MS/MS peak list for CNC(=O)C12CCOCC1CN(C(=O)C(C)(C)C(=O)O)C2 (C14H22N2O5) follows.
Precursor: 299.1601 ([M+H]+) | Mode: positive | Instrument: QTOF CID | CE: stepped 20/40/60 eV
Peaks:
strong (>30%): 126.0920 167.1188 211.1083 253.1558 281.1506 299.1613
medium (5-30%): 82.0661 87.0444 97.0655 108.0811 183.1133 185.1293 194.1187 225.1605 237.1606
weak (<5%): 79.0551 94.0654 138.0917 154.0867 222.1135
Ion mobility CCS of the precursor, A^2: 165.4
